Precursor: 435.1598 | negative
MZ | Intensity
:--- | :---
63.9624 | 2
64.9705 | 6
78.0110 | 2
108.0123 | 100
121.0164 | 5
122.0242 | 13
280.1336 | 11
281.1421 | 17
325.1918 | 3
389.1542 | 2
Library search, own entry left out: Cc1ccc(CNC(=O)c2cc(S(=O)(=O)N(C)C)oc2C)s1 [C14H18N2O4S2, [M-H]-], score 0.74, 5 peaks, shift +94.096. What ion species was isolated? [M+HCOO]-. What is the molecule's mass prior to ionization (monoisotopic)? 390.1613. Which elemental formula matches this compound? C20H26N2O4S. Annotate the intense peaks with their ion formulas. 280.1336 C18H18NO2-, 122.0242 C6H4NO2-, 108.0123 C2H6NO2S-, 64.9705 HO2S-. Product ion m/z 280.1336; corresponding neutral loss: C3H9NO4S. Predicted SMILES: Cc1cccc(C2(NC(=O)c3cc(S(=O)(=O)N(C)C)oc3C)CCCC2)c1. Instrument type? Bruker timsTOF Pro 2. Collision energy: 40 eV. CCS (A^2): 204.1.
